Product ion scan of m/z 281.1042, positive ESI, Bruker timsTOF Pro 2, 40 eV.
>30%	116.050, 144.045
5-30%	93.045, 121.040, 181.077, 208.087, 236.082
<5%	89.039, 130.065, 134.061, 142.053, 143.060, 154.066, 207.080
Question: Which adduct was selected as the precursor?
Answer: [M+H]+
Question: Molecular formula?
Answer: C15H12N4O2
Question: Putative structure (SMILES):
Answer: NC(=O)c1ccc(NC(=O)c2cccc3cc[nH]c23)cn1
